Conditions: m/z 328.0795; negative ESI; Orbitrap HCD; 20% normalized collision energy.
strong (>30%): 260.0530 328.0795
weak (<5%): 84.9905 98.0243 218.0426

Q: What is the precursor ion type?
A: [M-H]-
Q: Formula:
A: C15H14F3NO4
Q: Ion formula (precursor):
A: C15H13F3NO4-
Q: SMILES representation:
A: CC(O)(CNC(=O)c1ccc(OC(F)(F)F)cc1)c1ccco1
